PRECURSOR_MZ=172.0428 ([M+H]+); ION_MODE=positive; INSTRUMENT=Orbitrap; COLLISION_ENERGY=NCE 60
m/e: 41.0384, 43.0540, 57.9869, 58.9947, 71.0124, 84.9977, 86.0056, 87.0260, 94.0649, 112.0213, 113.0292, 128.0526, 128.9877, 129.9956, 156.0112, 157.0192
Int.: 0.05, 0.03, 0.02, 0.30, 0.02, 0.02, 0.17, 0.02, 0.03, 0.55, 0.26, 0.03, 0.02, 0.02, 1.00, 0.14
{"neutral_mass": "171.0354", "precursor_ion": "C7H10NO2S+", "fragments": "157.0192 C6H7NO2S+; 156.0112 C6H6NO2S+; 113.0292 C5H7NS+; 112.0213 C5H6NS+; 86.0056 C3H4NS+", "neutral_losses": "CH3 (a methyl radical) to 157.0192", "formula": "C7H9NO2S", "rdbe": "4", "groups": "carboxylic acid, thiazole", "smiles": "CC(C)c1ncc(C(=O)O)s1"}
